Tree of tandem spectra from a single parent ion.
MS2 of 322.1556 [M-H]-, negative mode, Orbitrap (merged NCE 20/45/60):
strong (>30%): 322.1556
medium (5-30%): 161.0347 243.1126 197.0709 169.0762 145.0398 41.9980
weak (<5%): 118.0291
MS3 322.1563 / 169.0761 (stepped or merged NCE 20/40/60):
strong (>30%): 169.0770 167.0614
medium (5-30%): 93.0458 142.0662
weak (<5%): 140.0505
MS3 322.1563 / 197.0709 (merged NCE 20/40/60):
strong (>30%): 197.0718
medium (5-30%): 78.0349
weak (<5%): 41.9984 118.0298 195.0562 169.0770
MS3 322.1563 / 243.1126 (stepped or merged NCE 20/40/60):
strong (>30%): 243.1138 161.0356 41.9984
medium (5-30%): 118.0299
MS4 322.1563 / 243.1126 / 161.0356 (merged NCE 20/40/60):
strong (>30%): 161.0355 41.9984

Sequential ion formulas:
C19H20N3O2-, minus C8H11NO2 gives C11H9N2-
C19H20N3O2-, minus C7H11NO gives C12H9N2O-
C19H20N3O2-, minus C5H5N gives C14H15N2O2-, minus C6H10 gives C8H5N2O2-
Formula: C19H21N3O2
Smiles: O=C(Nc1ccccc1C(=O)NC1CCCCC1)c1ccncc1
